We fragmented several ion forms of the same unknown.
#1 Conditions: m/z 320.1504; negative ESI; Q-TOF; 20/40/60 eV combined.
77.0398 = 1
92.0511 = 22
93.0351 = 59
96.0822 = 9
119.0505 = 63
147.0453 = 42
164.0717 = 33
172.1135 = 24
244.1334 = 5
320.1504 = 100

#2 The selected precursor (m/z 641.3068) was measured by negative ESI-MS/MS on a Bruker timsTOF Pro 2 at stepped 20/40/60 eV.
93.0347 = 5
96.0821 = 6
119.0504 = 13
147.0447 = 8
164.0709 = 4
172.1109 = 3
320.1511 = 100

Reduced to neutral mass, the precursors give 321.1577 from 320.1504 as [M-H]-, 321.1570 from 641.3068 as [2M-H]-.
Question: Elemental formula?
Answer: C17H23NO5
Question: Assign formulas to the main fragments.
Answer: from the [M-H]- precursor, 172.1135 C12H14N-; 164.0717 C9H10NO2-; 147.0453 C9H7O2-; 119.0505 C8H7O-; 93.0351 C6H5O-
Question: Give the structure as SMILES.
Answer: COCC1(C(=O)O)CCN(C(=O)C(C)Oc2ccccc2)CC1
